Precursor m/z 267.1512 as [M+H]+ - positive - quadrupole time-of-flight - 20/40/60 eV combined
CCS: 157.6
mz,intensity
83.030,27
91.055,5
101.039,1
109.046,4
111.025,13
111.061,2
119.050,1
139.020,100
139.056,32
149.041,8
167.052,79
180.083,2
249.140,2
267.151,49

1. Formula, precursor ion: C14H20FN2O2+
2. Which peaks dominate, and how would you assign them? 167.052 C9H8FO2+; 139.056 C8H8FO+; 139.020 C7H4FO2+
3. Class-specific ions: 109.046 = fluorobenzyl
4. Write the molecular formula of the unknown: C14H19FN2O2
5. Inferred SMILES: CCOc1c(F)cccc1C(=O)N1CCC(CN)C1
6. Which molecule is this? 1-[1-(2-ethoxy-3-fluorobenzoyl)pyrrolidin-3-yl]methanamine
